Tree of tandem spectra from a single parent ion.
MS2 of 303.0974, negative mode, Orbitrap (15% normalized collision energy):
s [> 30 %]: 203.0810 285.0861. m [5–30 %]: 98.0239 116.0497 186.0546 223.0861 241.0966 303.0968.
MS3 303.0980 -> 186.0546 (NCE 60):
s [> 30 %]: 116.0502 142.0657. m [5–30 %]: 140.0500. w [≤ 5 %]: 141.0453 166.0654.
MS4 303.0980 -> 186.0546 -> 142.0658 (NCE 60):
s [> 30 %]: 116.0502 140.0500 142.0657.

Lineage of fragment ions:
C15H15N2O5- -(C4H7NO3)-> C11H8NO2- -(CO2)-> C10H8N-
1. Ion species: [M-H]-
2. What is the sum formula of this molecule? C15H16N2O5
3. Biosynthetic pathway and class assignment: Amino acids and Peptides > Small peptides
4. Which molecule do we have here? N-(3-carboxypropanoyl)tryptophan
5. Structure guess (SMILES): O=C(O)CCC(=O)NC(Cc1c[nH]c2ccccc12)C(=O)O
